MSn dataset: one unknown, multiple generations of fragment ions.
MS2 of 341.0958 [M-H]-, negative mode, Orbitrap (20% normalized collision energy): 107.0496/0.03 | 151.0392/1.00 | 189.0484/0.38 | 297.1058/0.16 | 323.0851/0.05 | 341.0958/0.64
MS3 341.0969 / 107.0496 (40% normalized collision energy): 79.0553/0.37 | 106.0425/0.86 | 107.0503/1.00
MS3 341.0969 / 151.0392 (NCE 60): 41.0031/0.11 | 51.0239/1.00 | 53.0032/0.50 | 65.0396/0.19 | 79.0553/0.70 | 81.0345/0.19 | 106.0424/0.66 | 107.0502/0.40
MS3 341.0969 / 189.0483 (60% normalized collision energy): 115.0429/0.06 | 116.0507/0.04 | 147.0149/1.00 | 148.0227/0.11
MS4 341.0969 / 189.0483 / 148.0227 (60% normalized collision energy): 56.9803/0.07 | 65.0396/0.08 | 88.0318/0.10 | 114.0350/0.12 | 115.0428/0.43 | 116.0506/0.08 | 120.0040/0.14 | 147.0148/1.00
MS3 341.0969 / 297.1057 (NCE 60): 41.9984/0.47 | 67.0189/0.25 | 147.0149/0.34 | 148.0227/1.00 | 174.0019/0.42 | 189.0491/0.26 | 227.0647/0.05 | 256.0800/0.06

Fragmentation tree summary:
C18H17N2O3S-, minus C11H10N2O2S gives C7H7O-
C18H17N2O3S-, minus C10H10N2S gives C8H7O3-
C18H17N2O3S-, minus C8H8O3 gives C10H9N2S-, minus C2H3N gives C8H6NS-
C18H17N2O3S-, minus CO2 gives C17H17N2OS-
MolecularFormula: C18H18N2O3S
2D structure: C1=CCC(C(=O)Nc2ccc(-c3csc(C)n3)cc2)C(C(=O)O)C1
Any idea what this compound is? 6-{[4-(2-methyl-1,3-thiazol-4-yl)anilino]carbonyl}-3-cyclohexene-1-carboxylic acid
